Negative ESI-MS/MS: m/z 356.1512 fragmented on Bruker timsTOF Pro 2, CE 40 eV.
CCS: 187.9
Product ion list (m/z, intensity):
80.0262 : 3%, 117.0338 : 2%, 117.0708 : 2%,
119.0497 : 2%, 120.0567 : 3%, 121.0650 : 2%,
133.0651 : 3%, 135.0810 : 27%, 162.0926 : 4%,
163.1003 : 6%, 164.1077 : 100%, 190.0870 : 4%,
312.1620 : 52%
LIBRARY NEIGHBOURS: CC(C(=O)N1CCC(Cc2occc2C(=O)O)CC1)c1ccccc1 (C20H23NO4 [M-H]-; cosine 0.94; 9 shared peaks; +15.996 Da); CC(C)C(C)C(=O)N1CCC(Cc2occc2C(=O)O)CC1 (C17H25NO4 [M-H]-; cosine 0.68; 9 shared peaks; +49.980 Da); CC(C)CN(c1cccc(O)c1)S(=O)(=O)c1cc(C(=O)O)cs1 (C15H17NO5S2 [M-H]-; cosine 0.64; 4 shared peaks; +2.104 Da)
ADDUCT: [M-H]-
FORMULA: C20H23NO5
FRAGMENTS: 312.1620 C19H22NO3-, 190.0870 C11H12NO2-, 164.1077 C10H14NO-, 163.1003 C10H13NO-, 135.0810 C9H11O-
NEUTRAL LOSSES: CO2 (carbon dioxide) to 312.1620
SMILES: COC(C(=O)N1CCC(Cc2occc2C(=O)O)CC1)c1ccccc1
